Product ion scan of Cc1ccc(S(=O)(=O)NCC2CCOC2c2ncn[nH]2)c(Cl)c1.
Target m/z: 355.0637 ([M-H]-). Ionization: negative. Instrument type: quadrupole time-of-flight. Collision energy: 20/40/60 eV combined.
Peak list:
INTENSE [>30%]: 203.9891 [C7H7ClNO2S-],355.0643 [C14H16ClN4O3S-]
MODERATE [5-30%]: 77.9662 [NO2S-],140.0272,108.0570 [C5H6N3-],104.0512,138.0671 [C6H8N3O-]
FAINT [<5%]: 168.0118 [C7H6NO2S-]
